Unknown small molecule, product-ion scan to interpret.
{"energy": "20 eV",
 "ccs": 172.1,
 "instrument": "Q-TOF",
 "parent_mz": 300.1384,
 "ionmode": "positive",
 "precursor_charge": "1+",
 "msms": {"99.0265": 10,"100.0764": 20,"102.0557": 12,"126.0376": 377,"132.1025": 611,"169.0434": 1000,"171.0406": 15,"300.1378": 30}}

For [M+H]+ the neutral molecule weighs 300.1384 - 1.0073 = 299.1311.
The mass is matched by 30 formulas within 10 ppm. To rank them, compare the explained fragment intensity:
C13H21N3O3S +2.5 ppm, 99%
C12H23ClFNO4 +3.9 ppm, 80%
C11H23FNO5P +4.5 ppm, 80%
C13H18FN3O4 +10.0 ppm, 32%
The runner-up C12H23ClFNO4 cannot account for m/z 126.0376, which C13H21N3O3S explains as C6H8NS+.
Most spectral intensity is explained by C13H21N3O3S; it sits at +2.5 ppm with RDBE 5.
Going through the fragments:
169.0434 C7H9N2OS+, loss of C6H13NO2
132.1025 C6H14NO2+, loss of C7H8N2OS
126.0376 C6H8NS+, loss of C7H14N2O3
Likely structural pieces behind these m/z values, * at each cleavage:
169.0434 *C(=O)NCc1ncc(CC)s1
132.1025 *N1CCOC(COC)C1
126.0376 *Cc1ncc(CC)s1
With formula C13H21N3O3S, the structure that explains the spectrum is n1cc(CC)sc1CNC(=O)N1CCOC(COC)C1.
